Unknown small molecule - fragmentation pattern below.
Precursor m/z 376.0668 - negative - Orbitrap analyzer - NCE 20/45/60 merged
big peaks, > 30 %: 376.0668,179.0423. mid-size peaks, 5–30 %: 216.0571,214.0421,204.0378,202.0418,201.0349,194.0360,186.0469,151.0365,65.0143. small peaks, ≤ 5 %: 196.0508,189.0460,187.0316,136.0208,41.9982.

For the [M-H]- case the neutral comes to 376.0668 + 1.0073 = 377.0741 Da.
There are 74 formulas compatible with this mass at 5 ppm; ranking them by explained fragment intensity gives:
C17H14F2N3O3P 0.0 ppm, 100%
C18H14ClF2N3O2 -0.5 ppm, 100%
C8H12ClF4N9O2 +0.6 ppm, 100%
C16H10F3N5O3 +1.3 ppm, 100%
The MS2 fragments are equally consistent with C18H14ClF2N3O2 and with C16H10F3N5O3; C18H14ClF2N3O2 is the formula (-0.5 ppm, RDBE 12).
Subformula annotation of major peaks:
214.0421 C11H5FN3O-, loss of C7H8ClFO
202.0418 C10H5FN3O-, loss of C8H8ClFO
196.0508 C11H6N3O-, loss of C7H7ClF2O
194.0360 C11H4N3O-, loss of C7H9ClF2O
187.0316 C10H4FN2O-, loss of C8H9ClFNO
186.0469 C10H5FN3-, loss of C8H8ClFO2
179.0423 C9H5F2N2-, loss of C9H8ClNO2
65.0143 C3HN2-, loss of C15H12ClF2NO2
41.9982 CNO-, loss of C17H13ClF2N2O; cyanate
Substructures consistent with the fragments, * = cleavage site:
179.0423 *c1cn[nH]c1-c1c(F)cccc1F
65.0143 *c1cn[nH]c1*
Assigned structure c1cc(Cl)cc(C(O)CNC(=O)c2cn[nH]c2-c2c(F)cccc2F)c1; molecular formula C18H14ClF2N3O2.
Configuration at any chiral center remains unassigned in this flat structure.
